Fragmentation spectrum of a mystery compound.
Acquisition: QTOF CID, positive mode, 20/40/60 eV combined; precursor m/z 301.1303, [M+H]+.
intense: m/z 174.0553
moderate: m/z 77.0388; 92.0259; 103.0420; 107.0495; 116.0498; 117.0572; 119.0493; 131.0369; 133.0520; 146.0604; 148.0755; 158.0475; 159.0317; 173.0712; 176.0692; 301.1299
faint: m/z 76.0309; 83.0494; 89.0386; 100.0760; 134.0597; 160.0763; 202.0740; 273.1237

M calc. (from [M+H]+): 301.1303 - 1.0073 = 300.1230 Da
Even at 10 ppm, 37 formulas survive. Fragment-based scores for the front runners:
C8H22ClN6O2P 0.0 ppm, 61%
C7H18ClFN8O2 +1.7 ppm, 79%
C15H16N4O3 +2.6 ppm, 98%
C10H17ClN8O +5.5 ppm, 85%
C9H17N8O2P +6.0 ppm, 97%
Candidate C15H16N4O3 preferred (+2.6 ppm, RDBE 10); candidates such as C9H17N8O2P achieve the same coverage only with more heteroatom kinds.
Fragment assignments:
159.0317 C7H3N4O+, loss of C8H14O2
158.0475 C9H6N2O+, loss of C6H11N2O2
133.0520 C6H5N4+, loss of C9H12O3
131.0369 C6H3N4+, loss of C9H14O3
107.0495 C7H7O+, loss of C8H10N4O2
100.0760 C5H10NO+, loss of C10H7N3O2; methylene-morpholinium
89.0386 C7H5+, loss of C8H12N4O3
83.0494 C5H7O+, loss of C10H10N4O2
77.0388 C6H5+, loss of C9H12N4O3; phenyl
Which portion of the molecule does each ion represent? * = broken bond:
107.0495 *c1cccc(OC)c1
100.0760 *N1C2COCC1C2
83.0494 *C1COCC(*)C1
77.0388 *c1cccc(*)c1
Everything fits COc1cccc(-n2cc(C(=O)N3C4COCC3C4)nn2)c1, a C15H16N4O3 molecule.
